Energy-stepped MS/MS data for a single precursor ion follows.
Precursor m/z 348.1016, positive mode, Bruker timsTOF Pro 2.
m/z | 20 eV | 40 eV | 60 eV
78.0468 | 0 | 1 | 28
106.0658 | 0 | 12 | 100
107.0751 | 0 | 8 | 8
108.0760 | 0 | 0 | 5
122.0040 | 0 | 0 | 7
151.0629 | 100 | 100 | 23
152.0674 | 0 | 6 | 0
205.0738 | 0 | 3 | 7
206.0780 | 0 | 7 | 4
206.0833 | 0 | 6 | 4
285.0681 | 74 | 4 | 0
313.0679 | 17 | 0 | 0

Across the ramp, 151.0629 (C8H9NO2+) is the base peak at the low end and 106.0658 (C7H8N+) at the high end.
1. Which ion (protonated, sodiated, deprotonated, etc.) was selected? [M+NH4]+
2. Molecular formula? C16H14N2O4S
3. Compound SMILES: Cc1ccc(C#N)cc1S(=O)(=O)Nc1cccc(CC(=O)O)c1
